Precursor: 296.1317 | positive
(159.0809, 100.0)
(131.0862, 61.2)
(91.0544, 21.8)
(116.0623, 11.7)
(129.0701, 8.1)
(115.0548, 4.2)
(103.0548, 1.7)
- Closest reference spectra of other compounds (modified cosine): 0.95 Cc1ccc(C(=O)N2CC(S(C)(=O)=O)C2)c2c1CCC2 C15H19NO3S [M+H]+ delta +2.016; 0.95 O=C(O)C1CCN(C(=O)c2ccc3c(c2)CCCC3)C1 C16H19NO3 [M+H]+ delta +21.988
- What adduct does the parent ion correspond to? [M+H]+
- Formula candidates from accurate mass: C13H15F2N5O (-0.1 ppm), C15H21NO3S (+0.7 ppm), C10H22ClN5OS (+3.6 ppm), C8H18FN7O2S (+5.9 ppm); 23 CHNOPSFCl formulas within 10 ppm
- Candidate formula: C15H21NO3S
- Annotate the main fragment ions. 159.0809 C11H11O+, 131.0862 C10H11+, 91.0544 C7H7+
- Diagnostic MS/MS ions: 91.0544 = benzyl/tropylium
- Which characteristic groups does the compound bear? amide, sulfone, benzene ring
- Structure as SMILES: CCS(=O)(=O)CCNC(=O)c1ccc(C)c2c1CCC2
- Instrument: Bruker timsTOF Pro 2
- Which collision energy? 40 eV
- Collision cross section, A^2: 168.9
